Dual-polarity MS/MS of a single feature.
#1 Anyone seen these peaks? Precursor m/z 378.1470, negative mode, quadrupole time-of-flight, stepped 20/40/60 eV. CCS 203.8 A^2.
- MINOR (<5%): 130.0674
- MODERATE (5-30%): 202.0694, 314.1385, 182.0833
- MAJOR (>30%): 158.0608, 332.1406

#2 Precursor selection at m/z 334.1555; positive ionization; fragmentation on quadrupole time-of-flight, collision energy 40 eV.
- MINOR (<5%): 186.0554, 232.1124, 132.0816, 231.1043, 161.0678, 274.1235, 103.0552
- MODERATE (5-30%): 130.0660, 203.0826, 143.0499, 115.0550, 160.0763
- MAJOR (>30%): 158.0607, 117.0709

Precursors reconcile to 333.1488 from 378.1470 as [M+HCOO]-; 333.1482 from 334.1555 as [M+H]+.
- Which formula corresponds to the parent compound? C20H19N3O2
- Fragmentation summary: from the [M+H]+ precursor, 203.0826 C11H11N2O2+; 158.0607 C10H8NO+; 143.0499 C10H7O+; 130.0660 C9H8N+; 117.0709 C9H9+
- Which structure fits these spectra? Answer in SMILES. Cn1cc(C(=O)N2CCc3c(cccc3C(N)=O)C2)c2ccccc21
- Common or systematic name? 2-(1-methyl-1H-indole-3-carbonyl)-1,2,3,4-tetrahydroisoquinoline-5-carboxamide
